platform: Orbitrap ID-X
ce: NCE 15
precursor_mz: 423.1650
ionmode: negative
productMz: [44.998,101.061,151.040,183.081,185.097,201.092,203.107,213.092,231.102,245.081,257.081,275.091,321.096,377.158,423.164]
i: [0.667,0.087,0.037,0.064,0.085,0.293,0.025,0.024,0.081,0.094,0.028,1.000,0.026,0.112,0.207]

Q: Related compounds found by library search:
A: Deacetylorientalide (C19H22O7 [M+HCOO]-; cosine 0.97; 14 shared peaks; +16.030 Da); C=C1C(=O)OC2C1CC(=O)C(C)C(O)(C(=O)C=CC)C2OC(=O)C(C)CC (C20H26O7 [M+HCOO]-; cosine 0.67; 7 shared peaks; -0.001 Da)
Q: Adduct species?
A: [M+HCOO]-
Q: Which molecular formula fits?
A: C20H26O7
Q: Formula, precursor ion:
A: C21H27O9-
Q: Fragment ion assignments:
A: 377.158 C20H25O7-, 275.091 C15H15O5-, 245.081 C14H13O4-, 201.092 C13H13O2-, 44.998 CHO2-
Q: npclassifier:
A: Terpenoids > Sesquiterpenoids
Q: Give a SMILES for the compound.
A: C=C1C(=O)OC2C=C(CO)CCC=C(C=O)C(O)C(OC(=O)C(C)CC)C12
Q: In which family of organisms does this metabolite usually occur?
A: Asteraceae
